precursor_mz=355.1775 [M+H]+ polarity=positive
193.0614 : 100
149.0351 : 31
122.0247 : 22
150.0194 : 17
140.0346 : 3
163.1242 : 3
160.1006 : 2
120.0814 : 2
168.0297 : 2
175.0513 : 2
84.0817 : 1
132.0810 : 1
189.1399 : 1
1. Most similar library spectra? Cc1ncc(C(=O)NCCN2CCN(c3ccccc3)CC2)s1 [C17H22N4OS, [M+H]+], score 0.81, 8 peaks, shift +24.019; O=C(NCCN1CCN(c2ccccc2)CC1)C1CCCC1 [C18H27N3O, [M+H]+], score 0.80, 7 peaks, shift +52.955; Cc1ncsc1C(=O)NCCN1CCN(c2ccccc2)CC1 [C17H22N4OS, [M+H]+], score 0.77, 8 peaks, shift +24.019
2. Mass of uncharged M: 354.1692
3. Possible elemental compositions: C16H23FN4O4 (-0.3 ppm), C19H22N4O3 (+2.9 ppm), C15H27FO8 (+3.5 ppm), C10H27N8O2PS (-3.7 ppm); 52 CHNOPSFCl formulas within 10 ppm
4. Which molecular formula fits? C19H22N4O3
5. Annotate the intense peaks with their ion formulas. 193.0614 C9H9N2O3+; 163.1242 C10H15N2+; 150.0194 C7H4NO3+; 149.0351 C7H5N2O2+; 122.0247 C6H4NO2+
6. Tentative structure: O=C(O)c1ccc(C(=O)NCCN2CCN(c3ccccc3)CC2)nc1
7. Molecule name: 6-{[2-(4-phenylpiperazin-1-yl)ethyl]carbamoyl}pyridine-3-carboxylic acid
8. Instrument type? Bruker timsTOF Pro 2
9. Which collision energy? 40 eV
10. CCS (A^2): 192.1
